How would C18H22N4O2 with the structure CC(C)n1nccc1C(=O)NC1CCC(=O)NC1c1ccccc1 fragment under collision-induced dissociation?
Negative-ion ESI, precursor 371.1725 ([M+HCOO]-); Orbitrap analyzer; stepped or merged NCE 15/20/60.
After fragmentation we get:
# >30%
325.1670,67.0296
# 5-30%
41.9981
# <5%
44.9977,82.0657
